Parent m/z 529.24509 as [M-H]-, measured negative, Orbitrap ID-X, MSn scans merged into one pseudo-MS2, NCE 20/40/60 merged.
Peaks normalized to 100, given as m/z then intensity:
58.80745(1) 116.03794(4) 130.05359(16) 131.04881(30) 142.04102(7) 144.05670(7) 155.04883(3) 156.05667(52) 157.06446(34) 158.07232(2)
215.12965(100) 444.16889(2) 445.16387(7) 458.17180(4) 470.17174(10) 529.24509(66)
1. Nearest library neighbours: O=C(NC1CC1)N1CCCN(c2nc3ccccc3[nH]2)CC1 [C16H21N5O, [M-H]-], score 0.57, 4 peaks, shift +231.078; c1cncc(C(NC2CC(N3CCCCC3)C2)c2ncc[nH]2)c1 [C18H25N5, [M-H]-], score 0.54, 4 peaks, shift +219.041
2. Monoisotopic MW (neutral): 530.2543
3. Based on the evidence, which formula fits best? C31H30N8O
4. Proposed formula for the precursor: C31H29N8O-
5. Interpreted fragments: 470.17174 C28H20N7O-; 458.17180 C27H20N7O-; 445.16387 C26H19N7O-; 130.05359 C8H6N2-; 116.03794 C7H4N2-
6. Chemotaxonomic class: Piperazines
7. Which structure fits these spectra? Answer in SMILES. C1CN(C)CCN1c1ccc(Nc2ncc3c(=O)n(-c4c(C)cccc4C)c4nc5ccccc5n4c3n2)cc1
8. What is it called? Lck Inhibitor
